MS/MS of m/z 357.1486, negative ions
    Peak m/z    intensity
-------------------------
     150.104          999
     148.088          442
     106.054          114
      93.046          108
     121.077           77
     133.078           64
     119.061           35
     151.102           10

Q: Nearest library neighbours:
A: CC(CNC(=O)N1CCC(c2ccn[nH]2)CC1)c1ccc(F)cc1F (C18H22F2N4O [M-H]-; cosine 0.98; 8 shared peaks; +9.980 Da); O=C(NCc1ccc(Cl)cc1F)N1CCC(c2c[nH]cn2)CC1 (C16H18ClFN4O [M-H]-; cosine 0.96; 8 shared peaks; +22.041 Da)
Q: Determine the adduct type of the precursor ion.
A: [M-H]-
Q: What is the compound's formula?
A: C19H23ClN4O
Q: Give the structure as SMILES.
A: O=C(NC1CC(c2ccc(Cl)cc2)C1)N1CCC(c2ccn[nH]2)CC1
Q: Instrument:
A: Bruker timsTOF Pro 2
Q: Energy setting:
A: 60 eV
Q: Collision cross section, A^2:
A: 187.2
